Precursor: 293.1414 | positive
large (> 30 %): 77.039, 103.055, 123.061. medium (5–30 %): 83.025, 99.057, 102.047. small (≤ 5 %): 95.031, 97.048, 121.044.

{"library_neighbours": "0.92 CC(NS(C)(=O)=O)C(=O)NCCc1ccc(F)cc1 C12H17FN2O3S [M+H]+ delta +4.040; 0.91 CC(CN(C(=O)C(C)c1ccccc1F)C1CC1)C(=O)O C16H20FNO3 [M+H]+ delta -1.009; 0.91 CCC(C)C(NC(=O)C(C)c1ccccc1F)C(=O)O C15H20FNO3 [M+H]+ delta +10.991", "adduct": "[M+H]+", "candidate_formulas": "C15H21N2O2P (+0.2 ppm), C14H17FN4O2 (+1.9 ppm), C17H24S2 (+7.5 ppm), C11H21FN4O2S (-9.6 ppm); 22 CHNOPSFCl formulas within 10 ppm", "formula": "C14H17FN4O2", "fragments": "123.061 C8H8F+; 99.057 C4H7N2O+; 77.039 C6H5+", "smiles": "Cc1noc(CCNC(=O)NC(C)c2ccc(F)cc2)n1", "instrument": "Bruker timsTOF Pro 2", "collision_energy": "60 eV", "ccs": "245.2"}
